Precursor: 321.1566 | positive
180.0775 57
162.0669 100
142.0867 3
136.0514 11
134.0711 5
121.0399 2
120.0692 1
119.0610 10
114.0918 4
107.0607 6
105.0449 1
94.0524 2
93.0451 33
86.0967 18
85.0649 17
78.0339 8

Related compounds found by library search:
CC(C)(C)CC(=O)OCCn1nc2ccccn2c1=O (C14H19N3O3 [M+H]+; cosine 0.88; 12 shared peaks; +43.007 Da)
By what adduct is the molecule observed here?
[M+H]+
Computed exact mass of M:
320.1485
Possible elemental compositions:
C8H17F5N8 (-1.0 ppm), C15H20N4O4 (+2.7 ppm), C15H28O3S2 (+4.2 ppm), C9H21N8O3P (+5.9 ppm), C12H24N4O4S (-7.8 ppm); 31 CHNOPSFCl formulas within 10 ppm
Best-fit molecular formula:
C15H20N4O4
Parent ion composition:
C15H21N4O4+
Best-matching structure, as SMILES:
CCC(C)C(=O)NCC(=O)OCCn1nc2ccccn2c1=O
Instrument:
Bruker timsTOF Pro 2
Which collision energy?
40 eV
CCS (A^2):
168.8
